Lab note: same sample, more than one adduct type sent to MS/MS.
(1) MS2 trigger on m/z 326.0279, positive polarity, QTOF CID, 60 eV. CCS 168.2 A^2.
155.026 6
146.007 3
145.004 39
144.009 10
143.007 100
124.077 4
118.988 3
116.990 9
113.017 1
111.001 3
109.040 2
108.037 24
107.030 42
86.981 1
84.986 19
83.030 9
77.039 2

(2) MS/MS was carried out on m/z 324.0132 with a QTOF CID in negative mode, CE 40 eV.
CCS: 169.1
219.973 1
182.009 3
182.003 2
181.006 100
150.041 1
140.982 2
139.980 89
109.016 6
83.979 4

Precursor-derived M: 325.0206 from 326.0279 as [M+H]+; 325.0205 from 324.0132 as [M-H]-.
1. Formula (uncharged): C12H9ClFN5OS
2. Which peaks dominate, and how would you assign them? from the [M-H]- precursor, 181.006 C5H3N5OS-
3. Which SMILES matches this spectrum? Cc1nn2c(SCc3cc(Cl)ccc3F)nnc2nc1O
4. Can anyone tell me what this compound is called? 3-{[(5-chloro-2-fluorophenyl)methyl]sulfanyl}-6-methyl-[1,2,4]triazolo[4,3-b][1,2,4]triazin-7-ol
